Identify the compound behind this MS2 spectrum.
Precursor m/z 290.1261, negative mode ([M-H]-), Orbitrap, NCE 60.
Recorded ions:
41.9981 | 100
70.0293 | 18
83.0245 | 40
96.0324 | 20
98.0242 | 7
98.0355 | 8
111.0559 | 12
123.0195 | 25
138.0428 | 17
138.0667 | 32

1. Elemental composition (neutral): C13H17N5O3
2. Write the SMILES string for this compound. c1(=O)n(CC(=O)Nc2c(C)noc2C)nc2n1CCCC2
